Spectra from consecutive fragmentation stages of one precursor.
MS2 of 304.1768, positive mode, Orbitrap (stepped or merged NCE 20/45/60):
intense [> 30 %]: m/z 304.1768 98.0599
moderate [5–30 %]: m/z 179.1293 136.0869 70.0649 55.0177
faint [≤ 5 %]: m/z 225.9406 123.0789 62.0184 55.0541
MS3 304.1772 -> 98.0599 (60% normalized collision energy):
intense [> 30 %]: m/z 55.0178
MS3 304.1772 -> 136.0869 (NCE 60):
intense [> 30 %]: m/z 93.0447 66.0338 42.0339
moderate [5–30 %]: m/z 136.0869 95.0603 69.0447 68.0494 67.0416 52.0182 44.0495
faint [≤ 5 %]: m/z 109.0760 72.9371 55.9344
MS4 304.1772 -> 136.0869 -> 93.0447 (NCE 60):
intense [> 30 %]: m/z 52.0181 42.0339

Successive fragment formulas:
C15H22N5O2+ -(C10H14N4O)-> C5H8NO+
C15H22N5O2+ -(C8H12N2O2)-> C7H10N3+ -(C2H5N)-> C5H5N2+
- How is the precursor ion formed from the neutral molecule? [M+H]+
- Empirical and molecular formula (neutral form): C15H21N5O2
- Write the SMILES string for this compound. C(=O)(C1CCCC(=O)N1)N1CCN(c2ccnc(C)n2)CC1
